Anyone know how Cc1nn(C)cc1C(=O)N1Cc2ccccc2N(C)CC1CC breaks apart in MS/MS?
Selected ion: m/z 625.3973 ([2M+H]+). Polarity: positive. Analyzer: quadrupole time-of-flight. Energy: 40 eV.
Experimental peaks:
strong (>30%): 123.0565 [C6H7N2O+] 174.1292 [C12H16N+] 194.1293 [C10H16N3O+] 313.2028 [C18H25N4O+]
weak (<5%): 189.1419 192.1096 217.1344 [C13H17N2O+] 221.0838 [C13H9N4+] 295.1938 [C18H23N4+]
CCS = 237.1
